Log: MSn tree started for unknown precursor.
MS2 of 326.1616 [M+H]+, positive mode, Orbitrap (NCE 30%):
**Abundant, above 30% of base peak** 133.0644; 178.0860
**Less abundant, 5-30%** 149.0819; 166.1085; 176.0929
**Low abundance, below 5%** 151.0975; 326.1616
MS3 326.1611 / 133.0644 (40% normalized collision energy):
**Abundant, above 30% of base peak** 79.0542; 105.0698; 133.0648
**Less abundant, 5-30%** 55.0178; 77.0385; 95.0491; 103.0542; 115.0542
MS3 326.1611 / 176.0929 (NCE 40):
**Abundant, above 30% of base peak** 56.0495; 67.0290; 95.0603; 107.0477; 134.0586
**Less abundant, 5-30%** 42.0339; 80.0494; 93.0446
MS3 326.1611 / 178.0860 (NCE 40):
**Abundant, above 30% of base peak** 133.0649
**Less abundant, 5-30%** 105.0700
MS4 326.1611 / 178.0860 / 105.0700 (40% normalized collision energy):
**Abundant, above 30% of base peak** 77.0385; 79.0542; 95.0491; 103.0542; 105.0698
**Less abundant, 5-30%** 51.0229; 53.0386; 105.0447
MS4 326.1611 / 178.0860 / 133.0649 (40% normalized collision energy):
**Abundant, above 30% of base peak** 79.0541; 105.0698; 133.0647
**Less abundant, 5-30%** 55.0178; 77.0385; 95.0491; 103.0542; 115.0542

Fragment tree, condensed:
C17H20N5O2+, minus C8H11N5O gives C9H9O+
C17H20N5O2+, minus C9H10O2 gives C8H10N5+
C17H20N5O2+, minus C7H8N4 gives C10H12NO2+, minus C2H3NO2 gives C8H9+
C17H20N5O2+, minus C7H8N4 gives C10H12NO2+, minus CH3NO gives C9H9O+
1. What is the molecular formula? C17H19N5O2
2. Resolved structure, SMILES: c1ccc(O)c2c1CCC2C(=O)Nc1[nH]nc2c1c(CC)nn2C
3. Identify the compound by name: N-{4-ethyl-6-methyl-1H,6H-[1,2]diazolo[3,4-c]pyrazol-3-yl}-7-hydroxy-2,3-dihydro-1H-indene-1-carboxamide
